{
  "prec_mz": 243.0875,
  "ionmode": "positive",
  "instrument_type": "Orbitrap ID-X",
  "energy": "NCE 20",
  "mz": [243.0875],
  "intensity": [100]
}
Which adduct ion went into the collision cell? [M+H]+. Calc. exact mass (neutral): 242.0804. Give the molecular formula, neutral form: C12H10N4O2.
